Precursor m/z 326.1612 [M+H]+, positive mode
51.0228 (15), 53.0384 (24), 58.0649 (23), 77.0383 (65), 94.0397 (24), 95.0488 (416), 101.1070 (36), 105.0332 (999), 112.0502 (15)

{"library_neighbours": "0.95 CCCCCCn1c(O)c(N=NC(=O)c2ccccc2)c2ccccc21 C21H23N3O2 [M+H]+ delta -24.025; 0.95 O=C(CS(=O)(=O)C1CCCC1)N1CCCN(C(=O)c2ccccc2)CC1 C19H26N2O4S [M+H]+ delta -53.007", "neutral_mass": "325.1539", "candidate_formulas": "C17H19N5O2 (+0.1 ppm), C9H20F5N5O2 (+0.6 ppm), C9H21ClFN9O (-0.7 ppm), C11H25Cl2N7 (-2.8 ppm), C16H23NO6 (+4.3 ppm); 16 CHNOPSFCl formulas within 5 ppm", "formula": "C17H19N5O2", "fragments": "105.0332 C7H5O+; 95.0488 C6H7O+; 77.0383 C6H5+", "groups": "amide; benzene ring", "smiles": "Nc1nccnc1C(=O)N1CCCN(C(=O)c2ccccc2)CC1", "instrument": "Orbitrap ID-X", "collision_energy": "NCE 60"}
